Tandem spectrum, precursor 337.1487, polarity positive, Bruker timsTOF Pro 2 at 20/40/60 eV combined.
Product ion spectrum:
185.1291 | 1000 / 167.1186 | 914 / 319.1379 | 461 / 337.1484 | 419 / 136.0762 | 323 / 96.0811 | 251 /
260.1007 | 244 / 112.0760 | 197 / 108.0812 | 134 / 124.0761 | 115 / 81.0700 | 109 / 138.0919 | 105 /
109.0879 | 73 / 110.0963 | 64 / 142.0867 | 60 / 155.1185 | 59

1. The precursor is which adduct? [M+H]+
2. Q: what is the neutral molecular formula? C13H19F3N4O3
3. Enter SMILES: CNC(=O)CC1(O)CCCN(Cc2nc(CC(F)(F)F)no2)C1
4. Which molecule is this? 2-(3-hydroxy-1-{[3-(2,2,2-trifluoroethyl)-1,2,4-oxadiazol-5-yl]methyl}piperidin-3-yl)-N-methylacetamide
